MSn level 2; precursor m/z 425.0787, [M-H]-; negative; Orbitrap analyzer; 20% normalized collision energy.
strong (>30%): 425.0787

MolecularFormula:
C19H17F3N2O4S
DBE:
11
